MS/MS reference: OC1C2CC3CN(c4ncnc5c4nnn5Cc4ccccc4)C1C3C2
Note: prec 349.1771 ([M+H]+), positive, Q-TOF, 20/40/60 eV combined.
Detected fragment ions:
65.039 2
91.054 92
249.113 2
253.120 4
277.120 18
331.167 18
349.178 100
